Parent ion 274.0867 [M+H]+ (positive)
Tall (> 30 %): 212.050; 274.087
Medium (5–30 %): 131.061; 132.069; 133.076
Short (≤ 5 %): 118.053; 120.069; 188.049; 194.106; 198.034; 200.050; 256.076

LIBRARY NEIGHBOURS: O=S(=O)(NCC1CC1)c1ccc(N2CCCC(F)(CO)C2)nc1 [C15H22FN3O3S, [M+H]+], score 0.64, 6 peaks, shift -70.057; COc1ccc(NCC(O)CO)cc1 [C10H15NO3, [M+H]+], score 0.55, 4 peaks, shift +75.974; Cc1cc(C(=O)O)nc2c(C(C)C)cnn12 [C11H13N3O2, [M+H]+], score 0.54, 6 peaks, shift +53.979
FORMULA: C10H15N3O4S
RDBE: 5
SMILES: n1cc(S(N)(=O)=O)ccc1N(C)C1COCC1O
INSTRUMENT: Bruker timsTOF Pro 2
COLLISION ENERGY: 20/40/60 eV combined
